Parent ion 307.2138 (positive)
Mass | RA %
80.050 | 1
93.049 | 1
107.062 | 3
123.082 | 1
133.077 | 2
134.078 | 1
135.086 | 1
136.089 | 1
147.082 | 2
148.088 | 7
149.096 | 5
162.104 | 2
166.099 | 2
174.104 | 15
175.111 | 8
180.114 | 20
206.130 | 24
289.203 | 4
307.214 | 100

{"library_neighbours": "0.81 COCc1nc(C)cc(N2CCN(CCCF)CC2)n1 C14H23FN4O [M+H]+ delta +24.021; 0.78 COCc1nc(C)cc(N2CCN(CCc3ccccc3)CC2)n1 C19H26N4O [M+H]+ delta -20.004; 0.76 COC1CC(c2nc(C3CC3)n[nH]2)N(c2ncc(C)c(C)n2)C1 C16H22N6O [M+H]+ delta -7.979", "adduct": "[M+H]+", "neutral_mass": "306.2056", "formula": "C16H26N4O2", "fragments": "289.203 C16H25N4O+, 206.130 C11H16N3O+, 180.114 C9H14N3O+, 174.104 C10H12N3+, 148.088 C8H10N3+", "groups": "alcohol, methoxy, tertiary amine, piperazine, pyrimidine", "smiles": "COCc1nc(C)cc(N2CCN(CC(O)C3CC3)CC2)n1", "instrument": "Bruker timsTOF Pro 2", "collision_energy": "20/40/60 eV combined", "ccs": "182.7"}
